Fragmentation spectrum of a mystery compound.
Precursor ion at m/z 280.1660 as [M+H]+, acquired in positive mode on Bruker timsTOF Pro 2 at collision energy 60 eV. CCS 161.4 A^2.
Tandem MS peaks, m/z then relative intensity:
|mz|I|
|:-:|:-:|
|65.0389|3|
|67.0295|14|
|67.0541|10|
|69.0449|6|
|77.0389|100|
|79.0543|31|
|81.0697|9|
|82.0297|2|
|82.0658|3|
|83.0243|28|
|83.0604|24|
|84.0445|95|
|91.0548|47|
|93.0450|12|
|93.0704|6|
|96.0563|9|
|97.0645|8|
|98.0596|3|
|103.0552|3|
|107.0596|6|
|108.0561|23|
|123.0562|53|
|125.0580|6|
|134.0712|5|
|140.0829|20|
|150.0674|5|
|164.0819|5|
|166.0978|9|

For [M+H]+ the neutral molecule weighs 280.1660 - 1.0073 = 279.1587.
10 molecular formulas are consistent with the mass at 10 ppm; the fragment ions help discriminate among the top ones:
C14H21N3O3 +1.5 ppm, 100%
C8H22N7O2P +5.2 ppm, 62%
C12H18FN7 -7.3 ppm, 85%
The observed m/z 123.0562 matches C6H7N2O+, which is contained in C14H21N3O3 and absent from C12H18FN7.
C14H21N3O3 (+1.5 ppm, RDBE 6) gives the best fit to the product ions.
Product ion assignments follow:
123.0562 C6H7N2O+, loss of C8H15NO2
91.0548 C7H7+, loss of C7H15N3O3
84.0445 C4H6NO+, loss of C10H16N2O2
79.0543 C6H7+, loss of C8H15N3O3
77.0389 C6H5+, loss of C8H17N3O3
Substructures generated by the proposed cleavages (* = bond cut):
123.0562 *c1nc(C)cc(OC)n1
Taken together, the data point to rac-(1R,3R)-3-[(4-methoxy-6-methylpyrimidin-2-yl)amino]-7-oxaspiro[3.5]nonan-1-ol (C14H21N3O3; COc1cc(C)nc(NC2CC(O)C23CCOCC3)n1).
